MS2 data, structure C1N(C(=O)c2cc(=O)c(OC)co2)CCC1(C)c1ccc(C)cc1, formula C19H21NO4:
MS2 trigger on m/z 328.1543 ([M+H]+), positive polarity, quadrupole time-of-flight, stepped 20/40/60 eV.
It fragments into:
82.005 [4]
91.055 [4]
95.013 [4]
105.071 [10]
112.016 [5]
115.055 [3]
117.071 [4]
123.009 [3]
127.040 [15]
129.071 [6]
131.086 [7]
142.078 [3]
144.091 [6]
145.101 [3]
153.019 [14]
157.100 [3]
158.098 [3]
159.115 [9]
174.128 [7]
328.155 [100]
